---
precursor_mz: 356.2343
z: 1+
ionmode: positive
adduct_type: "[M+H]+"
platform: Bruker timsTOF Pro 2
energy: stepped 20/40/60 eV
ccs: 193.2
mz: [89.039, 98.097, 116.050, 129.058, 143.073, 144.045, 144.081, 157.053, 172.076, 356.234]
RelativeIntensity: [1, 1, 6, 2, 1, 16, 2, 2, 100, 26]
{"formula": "C21H29N3O2", "smiles": "CCn1cc(C(=O)NC2CCN(CC3CCOC3)CC2)c2ccccc21", "name": "1-ethyl-N-{1-[(oxolan-3-yl)methyl]piperidin-4-yl}-1H-indole-3-carboxamide"}
